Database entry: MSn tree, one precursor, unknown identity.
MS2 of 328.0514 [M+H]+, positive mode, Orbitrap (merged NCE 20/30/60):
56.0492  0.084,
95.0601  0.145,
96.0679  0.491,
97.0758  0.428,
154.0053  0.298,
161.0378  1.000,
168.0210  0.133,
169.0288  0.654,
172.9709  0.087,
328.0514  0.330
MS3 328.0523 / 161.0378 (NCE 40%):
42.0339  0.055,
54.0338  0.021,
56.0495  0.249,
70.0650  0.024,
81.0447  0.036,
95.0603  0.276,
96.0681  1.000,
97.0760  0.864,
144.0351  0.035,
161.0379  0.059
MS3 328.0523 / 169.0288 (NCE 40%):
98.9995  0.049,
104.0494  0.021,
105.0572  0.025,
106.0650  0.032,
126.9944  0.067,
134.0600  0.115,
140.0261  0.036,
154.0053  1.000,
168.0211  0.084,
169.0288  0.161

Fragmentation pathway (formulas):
C13H15ClN3O3S+, minus C8H6ClNO gives C5H9N2O2S+
Question: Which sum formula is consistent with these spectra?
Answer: C13H14ClN3O3S
Question: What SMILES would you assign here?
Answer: Cc1n[nH]c(C)c1S(=O)(=O)N1CCOc2ccc(Cl)cc21
